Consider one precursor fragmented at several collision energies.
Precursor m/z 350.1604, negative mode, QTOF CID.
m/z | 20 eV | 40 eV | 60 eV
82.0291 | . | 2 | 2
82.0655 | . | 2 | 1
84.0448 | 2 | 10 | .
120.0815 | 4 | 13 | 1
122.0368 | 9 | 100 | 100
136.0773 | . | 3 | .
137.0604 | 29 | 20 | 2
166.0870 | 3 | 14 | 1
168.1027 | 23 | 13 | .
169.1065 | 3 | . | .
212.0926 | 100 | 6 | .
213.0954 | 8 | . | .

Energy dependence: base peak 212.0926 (C10H14NO4-) at low CE -> 122.0368 (C7H6O2-) at high CE.
Give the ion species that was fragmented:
[M-H]-
MS2 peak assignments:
212.0926 C10H14NO4-; 168.1027 C9H14NO2-; 166.0870 C9H12NO2-; 137.0604 C8H9O2-; 122.0368 C7H6O2-; 120.0815 C8H10N-; 84.0448 C4H6NO-
Chemical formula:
C18H25NO6
Can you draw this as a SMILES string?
COc1cc(C)ccc1OCCC(=O)N(CC(=O)O)C1CCOCC1
